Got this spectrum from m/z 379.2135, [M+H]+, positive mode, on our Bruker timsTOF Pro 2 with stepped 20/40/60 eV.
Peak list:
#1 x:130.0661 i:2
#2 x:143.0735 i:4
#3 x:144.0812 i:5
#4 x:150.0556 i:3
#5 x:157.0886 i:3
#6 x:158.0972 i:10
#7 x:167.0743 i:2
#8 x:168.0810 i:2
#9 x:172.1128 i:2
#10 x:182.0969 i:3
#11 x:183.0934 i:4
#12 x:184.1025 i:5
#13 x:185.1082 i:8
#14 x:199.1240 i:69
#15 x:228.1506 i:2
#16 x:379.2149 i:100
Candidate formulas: C22H26N4O2 (+1.7 ppm), C19H30ClF3N2 (+3.3 ppm), C16H31ClN4O4 (+7.5 ppm), C17H24F2N8 (-7.9 ppm); 52 CHNOPSFCl formulas within 10 ppm. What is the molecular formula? C22H26N4O2. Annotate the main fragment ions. 199.1240 C13H15N2+, 185.1082 C12H13N2+, 183.0934 C12H11N2+. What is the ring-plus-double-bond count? 12. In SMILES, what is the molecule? Cc1ccccc1-n1nc(C)c(CN(C)C(=O)c2onc3c2CCCC3)c1C.
